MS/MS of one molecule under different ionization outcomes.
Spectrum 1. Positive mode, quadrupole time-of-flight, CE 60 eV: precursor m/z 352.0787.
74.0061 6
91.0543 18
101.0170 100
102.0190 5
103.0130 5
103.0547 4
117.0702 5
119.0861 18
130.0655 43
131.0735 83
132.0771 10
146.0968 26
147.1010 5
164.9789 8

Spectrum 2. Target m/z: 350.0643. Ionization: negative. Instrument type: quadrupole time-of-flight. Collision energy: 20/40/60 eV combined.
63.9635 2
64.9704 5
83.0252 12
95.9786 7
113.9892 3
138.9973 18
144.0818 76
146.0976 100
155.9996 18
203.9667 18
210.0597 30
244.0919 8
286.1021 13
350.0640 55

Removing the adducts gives 351.0714 from 352.0787 as [M+H]+; 351.0716 from 350.0643 as [M-H]-.
Formula	C15H17N3O3S2
Fragments	from the [M+H]+ precursor, 146.0968 C10H12N+; 131.0735 C9H9N+; 130.0655 C9H8N+; 119.0861 C9H11+; 101.0170 C3H5N2S+
Smiles	CC(=O)Nc1ncc(S(=O)(=O)N2CCc3cc(C)c(C)cc32)s1
